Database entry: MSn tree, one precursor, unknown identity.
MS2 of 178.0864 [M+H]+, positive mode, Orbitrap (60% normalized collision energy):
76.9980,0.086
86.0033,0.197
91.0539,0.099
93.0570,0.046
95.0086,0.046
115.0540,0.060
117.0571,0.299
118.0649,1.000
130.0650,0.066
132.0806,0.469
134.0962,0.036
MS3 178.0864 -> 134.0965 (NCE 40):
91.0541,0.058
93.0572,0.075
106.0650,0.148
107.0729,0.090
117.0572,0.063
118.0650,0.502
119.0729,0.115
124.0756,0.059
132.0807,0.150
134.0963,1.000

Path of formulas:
C10H12NO2+ -(CO2)-> C9H12N+
FORMULA: C10H11NO2
SMILES: C1(c2cnccc2C)CC1C(=O)O
